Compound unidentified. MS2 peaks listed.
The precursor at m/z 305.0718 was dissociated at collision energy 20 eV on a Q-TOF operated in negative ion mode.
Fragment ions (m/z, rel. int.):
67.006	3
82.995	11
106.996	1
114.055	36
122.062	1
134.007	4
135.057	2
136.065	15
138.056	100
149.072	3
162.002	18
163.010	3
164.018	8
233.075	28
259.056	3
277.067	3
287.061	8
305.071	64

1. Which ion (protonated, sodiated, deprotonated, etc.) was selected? [M-H]-
2. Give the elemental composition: C13H14N4O3S
3. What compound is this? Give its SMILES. O=C(O)C1CCCN1C(=O)c1cn(Cc2cccs2)nn1
